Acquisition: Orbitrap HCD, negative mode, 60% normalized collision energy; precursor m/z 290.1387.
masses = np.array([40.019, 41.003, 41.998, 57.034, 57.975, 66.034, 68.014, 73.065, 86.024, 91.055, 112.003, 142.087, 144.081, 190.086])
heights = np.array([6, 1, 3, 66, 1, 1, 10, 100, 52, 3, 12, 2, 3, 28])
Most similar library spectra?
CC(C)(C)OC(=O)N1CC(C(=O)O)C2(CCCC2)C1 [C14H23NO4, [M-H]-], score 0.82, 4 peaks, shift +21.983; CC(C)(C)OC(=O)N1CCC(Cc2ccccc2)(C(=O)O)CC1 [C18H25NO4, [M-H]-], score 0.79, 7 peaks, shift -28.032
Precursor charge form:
[M-H]-
Which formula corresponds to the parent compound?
C16H21NO4
Moieties:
carboxylic acid; carbamate; benzene ring; pyrrolidine
Please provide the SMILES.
CC(C)(C)OC(=O)N1CC(c2ccccc2)CC1C(=O)O
